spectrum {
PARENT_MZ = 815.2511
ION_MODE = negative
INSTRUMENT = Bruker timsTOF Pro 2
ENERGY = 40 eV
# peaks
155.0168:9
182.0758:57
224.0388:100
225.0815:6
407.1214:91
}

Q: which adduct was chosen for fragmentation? [2M-H]-. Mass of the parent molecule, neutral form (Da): 408.1290. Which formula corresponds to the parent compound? C18H24N4O3S2. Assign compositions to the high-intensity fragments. 225.0815 C9H13N4OS-, 224.0388 C10H10NO3S-, 182.0758 C8H12N3S-, 155.0168 C7H7O2S-. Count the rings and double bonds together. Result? 9. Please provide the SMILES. O=C(NCCS(=O)(=O)Cc1ccccc1)Nc1nnc(C2CCCCC2)s1.
